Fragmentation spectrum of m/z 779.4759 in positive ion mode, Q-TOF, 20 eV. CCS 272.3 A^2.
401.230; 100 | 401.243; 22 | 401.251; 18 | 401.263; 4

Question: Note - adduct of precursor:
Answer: [2M+Na]+
Question: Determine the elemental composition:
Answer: C23H30N4O
Question: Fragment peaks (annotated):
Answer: 401.230 C23H30N4NaO+
